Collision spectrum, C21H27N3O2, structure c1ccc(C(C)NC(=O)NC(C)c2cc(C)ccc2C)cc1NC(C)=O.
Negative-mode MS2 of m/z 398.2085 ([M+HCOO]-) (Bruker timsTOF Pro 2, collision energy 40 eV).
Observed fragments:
strong (>30%): 135.093 [C8H11N2-] 160.077 [C10H10NO-] 161.073 [C9H9N2O-] 177.104 [C10H13N2O-] 203.083 [C11H11N2O2-]
medium (5-30%): 118.067 [C8H8N-] 134.062 [C8H8NO-] 162.092 [C10H12NO-] 310.192 [C19H24N3O-] 352.202 [C21H26N3O2-]
weak (<5%): 161.085 [C10H11NO-] 178.100 [C9H12N3O-]
CCS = 197.3
